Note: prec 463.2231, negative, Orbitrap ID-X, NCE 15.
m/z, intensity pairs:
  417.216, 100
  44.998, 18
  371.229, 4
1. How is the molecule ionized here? [M+HCOO]-
2. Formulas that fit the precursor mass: C18H34N4O5S (-0.2 ppm), C18H31F5N2O3 (-1.4 ppm), C19H35N2O6P (+3.9 ppm); 43 CHNOPSFCl formulas within 5 ppm
3. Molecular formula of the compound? C18H34N4O5S
4. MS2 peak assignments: 417.216 C18H33N4O5S-, 371.229 C17H31N4O5-
5. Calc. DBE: 4
6. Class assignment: Biotin and derivatives
7. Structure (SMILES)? NCCOCCOCCOCCNC(=O)CCCCC1SCC2NC(=O)NC21
8. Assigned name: Biotin-PEG3-Amine
